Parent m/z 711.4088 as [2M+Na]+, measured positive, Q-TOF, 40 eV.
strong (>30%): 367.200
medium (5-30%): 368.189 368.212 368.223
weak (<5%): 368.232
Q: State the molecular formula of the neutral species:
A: C20H28N2O3
Q: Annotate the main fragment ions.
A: 367.200 C20H28N2NaO3+
Q: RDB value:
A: 8
